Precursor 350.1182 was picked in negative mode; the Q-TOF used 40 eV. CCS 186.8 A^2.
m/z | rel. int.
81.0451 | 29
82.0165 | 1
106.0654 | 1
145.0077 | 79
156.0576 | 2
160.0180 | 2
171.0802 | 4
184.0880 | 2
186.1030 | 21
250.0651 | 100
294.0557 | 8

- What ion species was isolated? [M-H]-
- Neutral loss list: C4H8 (butene) to 294.0557; C5H8O2 (C5H8O2 (Boc group as isobutene + CO2)) to 250.0651
- What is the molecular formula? C16H21N3O4S
- Structure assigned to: tert-butyl 3-methyl-2-(1-methyl-1H-pyrazole-5-sulfonamido)benzoate
- Structural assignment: Cc1cccc(C(=O)OC(C)(C)C)c1NS(=O)(=O)c1ccnn1C
